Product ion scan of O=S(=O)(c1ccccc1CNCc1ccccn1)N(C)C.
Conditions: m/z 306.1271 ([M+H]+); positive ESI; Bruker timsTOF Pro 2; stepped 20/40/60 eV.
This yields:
strong (>30%): 92.050 [C6H6N+] 261.070 [C13H13N2O2S+]
medium (5-30%): 65.039 91.054 [C7H7+] 109.011 [C6H5S+] 132.081 137.006 [C7H5OS+] 224.041 225.049 263.067 306.128 [C15H20N3O2S+]
weak (<5%): 125.006 [C6H5OS+] 192.069 198.059 [C9H12NO2S+]
